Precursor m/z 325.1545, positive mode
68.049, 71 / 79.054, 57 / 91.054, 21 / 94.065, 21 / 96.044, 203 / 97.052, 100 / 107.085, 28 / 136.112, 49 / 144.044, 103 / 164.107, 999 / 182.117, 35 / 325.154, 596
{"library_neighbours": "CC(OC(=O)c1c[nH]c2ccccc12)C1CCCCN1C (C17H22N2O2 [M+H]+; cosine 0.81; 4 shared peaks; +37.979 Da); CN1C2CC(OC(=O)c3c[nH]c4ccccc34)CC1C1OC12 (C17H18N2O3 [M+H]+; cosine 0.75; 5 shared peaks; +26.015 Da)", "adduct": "[M+H]+", "formula": "C19H20N2O3", "fragments": "164.107 C10H14NO+, 144.044 C9H6NO+, 97.052 C5H7NO+, 96.044 C5H6NO+, 68.049 C4H6N+", "rdbe": "11", "class": "Indolecarboxylic acids and derivatives", "smiles": "O=C(OC1CC2CC3CC(C1)N2CC3=O)c1c[nH]c2ccccc12", "name": "dolasetron", "instrument": "Orbitrap ID-X", "collision_energy": "stepped or merged NCE 20/45/60"}
